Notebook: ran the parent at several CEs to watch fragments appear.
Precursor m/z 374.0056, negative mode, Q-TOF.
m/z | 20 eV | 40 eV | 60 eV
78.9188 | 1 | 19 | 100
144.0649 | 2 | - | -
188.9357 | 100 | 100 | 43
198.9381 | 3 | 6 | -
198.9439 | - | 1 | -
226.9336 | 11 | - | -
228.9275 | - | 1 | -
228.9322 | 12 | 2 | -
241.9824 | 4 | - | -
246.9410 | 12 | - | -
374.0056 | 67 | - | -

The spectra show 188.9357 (C6H3BrFO-) as the strongest signal at low energy, with 78.9188 (Br-) taking its place at high energy.
Question: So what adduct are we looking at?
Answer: [M-H]-
Question: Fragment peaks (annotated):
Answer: 188.9357 C6H3BrFO-; 78.9188 Br-
Question: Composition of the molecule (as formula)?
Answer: C14H15BrFNO5
Question: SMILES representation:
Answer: O=C(O)CC1CN(C(=O)COc2ccc(Br)cc2F)CCO1
